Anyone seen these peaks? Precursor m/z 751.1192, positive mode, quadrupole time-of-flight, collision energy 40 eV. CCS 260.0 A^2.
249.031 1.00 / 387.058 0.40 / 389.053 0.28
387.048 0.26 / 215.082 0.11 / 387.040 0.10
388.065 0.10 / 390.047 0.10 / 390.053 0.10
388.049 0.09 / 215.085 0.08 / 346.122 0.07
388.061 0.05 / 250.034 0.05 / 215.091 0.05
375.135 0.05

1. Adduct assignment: [2M+Na]+
2. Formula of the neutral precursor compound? C17H17ClN2O3S
3. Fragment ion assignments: 215.085 C9H15N2O2S+
4. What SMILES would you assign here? Clc1ccc(C2CCN2S(=O)(=O)c2ccc(NC(C)=O)cc2)cc1
5. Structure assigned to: N-(4-{[2-(4-chlorophenyl)azetidin-1-yl]sulfonyl}phenyl)acetamide
